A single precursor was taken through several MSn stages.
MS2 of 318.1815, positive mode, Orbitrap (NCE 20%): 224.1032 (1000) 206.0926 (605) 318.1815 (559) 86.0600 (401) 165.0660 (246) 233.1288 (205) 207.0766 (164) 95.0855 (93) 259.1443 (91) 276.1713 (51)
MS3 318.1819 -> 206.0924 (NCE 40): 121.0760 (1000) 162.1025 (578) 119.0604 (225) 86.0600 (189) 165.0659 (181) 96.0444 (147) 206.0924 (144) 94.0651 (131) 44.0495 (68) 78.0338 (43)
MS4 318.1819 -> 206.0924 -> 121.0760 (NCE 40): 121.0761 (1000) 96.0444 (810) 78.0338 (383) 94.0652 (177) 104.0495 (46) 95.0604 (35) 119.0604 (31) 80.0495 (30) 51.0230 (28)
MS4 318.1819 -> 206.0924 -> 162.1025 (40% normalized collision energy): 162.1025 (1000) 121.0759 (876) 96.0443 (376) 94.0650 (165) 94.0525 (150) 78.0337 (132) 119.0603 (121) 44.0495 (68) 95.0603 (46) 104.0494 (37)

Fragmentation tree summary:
C17H24N3O3+ -(C7H12O)-> C10H12N3O2+ -(C3H3NO2)-> C7H9N2+
C17H24N3O3+ -(C7H12O)-> C10H12N3O2+ -(CO2)-> C9H12N3+
{"adduct": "[M+H]+", "formula": "C17H23N3O3", "smiles": "CC(=O)N1CCN(c2cccc(C(=O)O)n2)CC12CCCCC2"}
